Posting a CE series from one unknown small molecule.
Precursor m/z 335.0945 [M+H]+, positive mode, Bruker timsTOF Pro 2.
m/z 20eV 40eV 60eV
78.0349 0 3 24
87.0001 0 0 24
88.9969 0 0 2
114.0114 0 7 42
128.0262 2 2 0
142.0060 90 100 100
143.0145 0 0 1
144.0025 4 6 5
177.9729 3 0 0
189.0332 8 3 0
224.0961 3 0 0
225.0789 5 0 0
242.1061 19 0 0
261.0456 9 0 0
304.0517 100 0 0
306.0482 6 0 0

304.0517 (C11H15ClN3O3S+) rules the low-energy spectrum, and 142.0060 (C6H5ClNO+) rules the high-energy one.
FRAGMENTS: 304.0517 C11H15ClN3O3S+; 242.1061 C11H17ClN3O+; 142.0060 C6H5ClNO+; 78.0349 C5H4N+
FORMULA: C12H19ClN4O3S
SMILES: CNS(=O)(=O)NC1CCN(C(=O)c2cc(Cl)cn2C)CC1
NAME: {[1-(4-chloro-1-methyl-1H-pyrrole-2-carbonyl)piperidin-4-yl]sulfamoyl}(methyl)amine
